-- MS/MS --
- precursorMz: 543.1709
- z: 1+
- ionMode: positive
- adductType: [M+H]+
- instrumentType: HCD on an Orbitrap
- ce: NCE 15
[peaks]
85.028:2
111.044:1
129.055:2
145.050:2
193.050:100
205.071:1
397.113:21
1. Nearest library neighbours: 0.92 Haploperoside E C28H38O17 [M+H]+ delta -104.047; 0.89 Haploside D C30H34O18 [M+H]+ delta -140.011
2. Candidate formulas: C24H30O14 (+0.1 ppm), C31H23N6O2P (+3.0 ppm), C32H28F2N2S2 (-4.7 ppm); 302 CHNOPSFCl formulas within 5 ppm
3. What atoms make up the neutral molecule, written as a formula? C24H30O14
4. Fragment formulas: 397.113 C18H21O10+, 193.050 C10H9O4+
5. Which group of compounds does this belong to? Coumarins and derivatives / Coumarin glycosides
6. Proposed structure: COc1cc2ccc(=O)oc2cc1OC1OC(COC2OC(C)C(O)C(O)C2O)C(O)C(OC(C)=O)C1O
